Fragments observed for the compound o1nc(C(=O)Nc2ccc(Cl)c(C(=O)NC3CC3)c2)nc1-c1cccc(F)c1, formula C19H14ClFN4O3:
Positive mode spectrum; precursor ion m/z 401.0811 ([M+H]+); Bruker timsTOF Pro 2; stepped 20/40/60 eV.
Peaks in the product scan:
mass/charge | int
:-: | :-:
179.9857 | 1.00
344.0237 | 0.67
123.9952 | 0.52
151.9902 | 0.09
123.0244 | 0.08
95.0298 | 0.04
Ion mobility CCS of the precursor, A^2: 200.2
